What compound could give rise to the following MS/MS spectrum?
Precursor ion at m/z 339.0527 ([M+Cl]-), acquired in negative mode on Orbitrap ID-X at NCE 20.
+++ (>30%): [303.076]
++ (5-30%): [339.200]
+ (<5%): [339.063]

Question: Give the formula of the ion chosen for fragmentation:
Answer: C13H12ClF4N2O2-
Question: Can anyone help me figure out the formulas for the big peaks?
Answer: 303.076 C13H11F4N2O2-
Question: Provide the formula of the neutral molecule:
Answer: C13H12F4N2O2
Question: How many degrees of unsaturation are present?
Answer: 7
Question: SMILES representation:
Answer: O=C1CCCC(C(=O)Nc2ccc(F)c(C(F)(F)F)c2)N1
